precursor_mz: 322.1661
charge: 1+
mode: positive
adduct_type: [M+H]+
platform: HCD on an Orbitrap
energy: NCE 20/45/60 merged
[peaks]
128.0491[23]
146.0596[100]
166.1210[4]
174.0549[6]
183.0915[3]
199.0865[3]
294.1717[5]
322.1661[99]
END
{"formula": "C18H19N5O", "fragments": "294.1717 C17H20N5+; 199.0865 C12H11N2O+; 183.0915 C12H11N2+; 166.1210 C8H14N4+; 128.0491 C9H6N+", "groups": "amide, benzene ring, pyridine", "name": "2-[3-(PROPAN-2-YL)-5H,6H,7H,8H-[1,2,4]TRIAZOLO[4,3-A]PYRAZINE-7-CARBONYL]QUINOLINE", "smiles": "CC(C)c1nnc2n1CCN(C(=O)c1ccc3ccccc3n1)C2"}
